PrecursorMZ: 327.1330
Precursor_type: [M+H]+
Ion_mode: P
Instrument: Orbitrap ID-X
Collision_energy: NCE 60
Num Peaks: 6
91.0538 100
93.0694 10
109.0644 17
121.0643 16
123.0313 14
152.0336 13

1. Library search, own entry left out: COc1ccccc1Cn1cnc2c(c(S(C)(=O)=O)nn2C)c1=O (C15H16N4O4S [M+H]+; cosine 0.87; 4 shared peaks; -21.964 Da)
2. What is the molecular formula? C18H18N2O4
3. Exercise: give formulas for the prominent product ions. 152.0336 C7H6NO3+, 123.0313 C6H5NO2+, 121.0643 C8H9O+, 109.0644 C7H9O+, 93.0694 C7H9+, 91.0538 C7H7+
4. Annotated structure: COc1ccccc1CN(C(=O)c1cncc(C(=O)O)c1)C1CC1
